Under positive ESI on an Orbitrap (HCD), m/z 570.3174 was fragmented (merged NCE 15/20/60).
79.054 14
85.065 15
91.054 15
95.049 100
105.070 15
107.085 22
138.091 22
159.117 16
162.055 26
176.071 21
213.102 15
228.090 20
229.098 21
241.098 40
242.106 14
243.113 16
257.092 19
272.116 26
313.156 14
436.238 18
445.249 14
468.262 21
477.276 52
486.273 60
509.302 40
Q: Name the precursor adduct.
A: [M+H-H2O]+
Q: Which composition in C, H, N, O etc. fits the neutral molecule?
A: C31H45N3O8
Q: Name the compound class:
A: Phenylpropanoids and polyketides > Macrolactams
Q: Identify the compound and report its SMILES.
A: C=CCNc1c(O)cc2c(O)c1CC(C)CC(OC)C(O)C(C)C=C(C)C(OC(N)=O)C(OC)C=CC=C(C)C(=O)N2
Q: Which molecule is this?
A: Retaspimycin
